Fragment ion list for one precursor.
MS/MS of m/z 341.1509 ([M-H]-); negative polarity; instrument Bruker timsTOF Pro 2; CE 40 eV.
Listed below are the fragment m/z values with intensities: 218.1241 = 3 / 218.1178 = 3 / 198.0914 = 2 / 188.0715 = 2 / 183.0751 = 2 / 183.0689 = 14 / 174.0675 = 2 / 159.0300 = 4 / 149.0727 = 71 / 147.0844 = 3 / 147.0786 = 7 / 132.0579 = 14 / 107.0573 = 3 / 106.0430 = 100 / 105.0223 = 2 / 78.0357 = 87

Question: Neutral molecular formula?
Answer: C19H22N2O4
Question: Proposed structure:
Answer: CCN(C(=O)c1cccc(C(=O)O)n1)C(C)Cc1ccc(OC)cc1
